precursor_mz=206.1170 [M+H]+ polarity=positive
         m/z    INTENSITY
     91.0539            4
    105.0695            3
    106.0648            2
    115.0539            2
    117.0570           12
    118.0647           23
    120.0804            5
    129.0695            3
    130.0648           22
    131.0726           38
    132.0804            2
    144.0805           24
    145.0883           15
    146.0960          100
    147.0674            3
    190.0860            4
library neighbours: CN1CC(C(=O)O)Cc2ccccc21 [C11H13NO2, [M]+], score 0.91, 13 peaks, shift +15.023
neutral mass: 205.1103
formula: C12H15NO2
fragments: 146.0960 C10H12N+; 144.0805 C10H10N+; 131.0726 C9H9N+
smiles: CN(C)c1ccc(C2(C(=O)O)CC2)cc1
instrument: Orbitrap ID-X
collision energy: 60% (normalized)
